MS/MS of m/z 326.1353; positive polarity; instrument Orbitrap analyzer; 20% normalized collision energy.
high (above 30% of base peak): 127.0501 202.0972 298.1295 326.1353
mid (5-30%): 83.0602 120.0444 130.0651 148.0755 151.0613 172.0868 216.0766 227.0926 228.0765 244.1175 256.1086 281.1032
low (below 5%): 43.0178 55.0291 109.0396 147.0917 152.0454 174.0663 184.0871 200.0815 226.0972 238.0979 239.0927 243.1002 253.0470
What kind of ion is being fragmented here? [M+H]+
Formula: C15H15N7O2
Structure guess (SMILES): O=C(c1ccc(NC(=O)CCn2cnnn2)cc1)c1nccn1C
